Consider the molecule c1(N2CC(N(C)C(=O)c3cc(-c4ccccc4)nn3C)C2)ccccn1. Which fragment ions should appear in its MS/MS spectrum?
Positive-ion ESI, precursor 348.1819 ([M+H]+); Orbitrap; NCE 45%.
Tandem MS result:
96.044	3	C5H6NO+
107.060	8	C6H7N2+
116.049	3	C8H6N+
133.076	100	C8H9N2+
134.060	3
151.087	4
176.082	3	C9H10N3O+
185.071	29	C11H9N2O+
198.103	12	C12H12N3+
254.129	6	C15H16N3O+
348.182	10	C20H22N5O+
